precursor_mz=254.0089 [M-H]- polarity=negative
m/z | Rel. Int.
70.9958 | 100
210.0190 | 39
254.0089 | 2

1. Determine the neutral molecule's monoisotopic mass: 255.0166
2. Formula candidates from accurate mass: C11H7F2NO2S (-1.5 ppm), C9HF4N5 (-2.5 ppm), C7H14NO3PS2 (+3.5 ppm); 10 CHNOPSFCl formulas within 5 ppm
3. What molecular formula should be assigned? C11H7F2NO2S
4. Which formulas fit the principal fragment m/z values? 210.0190 C10H6F2NS-
5. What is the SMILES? O=C(O)Cc1csc(-c2ccc(F)c(F)c2)n1
6. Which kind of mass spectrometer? Orbitrap ID-X, MSn scans merged into one pseudo-MS2
7. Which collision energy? merged NCE 15/20/40/60
